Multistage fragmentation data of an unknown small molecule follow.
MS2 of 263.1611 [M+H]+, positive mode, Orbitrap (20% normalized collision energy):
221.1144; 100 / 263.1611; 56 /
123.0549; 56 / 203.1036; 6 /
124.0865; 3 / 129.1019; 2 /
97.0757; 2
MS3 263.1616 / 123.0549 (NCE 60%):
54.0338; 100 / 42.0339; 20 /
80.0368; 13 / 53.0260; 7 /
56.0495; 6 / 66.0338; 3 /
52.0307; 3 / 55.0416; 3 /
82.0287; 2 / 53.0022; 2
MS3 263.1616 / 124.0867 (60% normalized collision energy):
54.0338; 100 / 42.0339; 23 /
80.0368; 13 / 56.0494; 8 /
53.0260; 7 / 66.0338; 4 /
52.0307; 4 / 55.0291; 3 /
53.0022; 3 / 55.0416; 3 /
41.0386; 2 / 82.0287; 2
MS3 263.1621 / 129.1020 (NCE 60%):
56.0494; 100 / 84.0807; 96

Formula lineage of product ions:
C12H19N6O+, minus C6H12N4 gives C6H7N2O+
C12H19N6O+, minus C6H9N3O gives C6H10N3+
MolecularFormula:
C12H18N6O
Please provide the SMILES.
Cc1cc(C(=O)NCc2nncn2C(C)C)n(C)n1
